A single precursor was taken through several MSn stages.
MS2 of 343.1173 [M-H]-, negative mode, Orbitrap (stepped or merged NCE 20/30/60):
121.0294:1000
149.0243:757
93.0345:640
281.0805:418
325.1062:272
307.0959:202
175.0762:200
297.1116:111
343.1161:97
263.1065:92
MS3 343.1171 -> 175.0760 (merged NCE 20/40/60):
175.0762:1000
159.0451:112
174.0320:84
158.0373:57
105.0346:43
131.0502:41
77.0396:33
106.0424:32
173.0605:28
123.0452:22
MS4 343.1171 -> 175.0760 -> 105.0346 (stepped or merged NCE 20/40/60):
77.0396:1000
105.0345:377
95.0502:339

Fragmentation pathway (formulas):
C19H19O6- -(C8H8O4)-> C11H11O2- -(C4H6O)-> C7H5O-
1. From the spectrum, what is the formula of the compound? C19H20O6
2. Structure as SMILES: CC1CC(=O)C2=C(C1)CC(O)C1(O)C2C(=O)c2cccc(O)c2C1O
3. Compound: Elmycin A
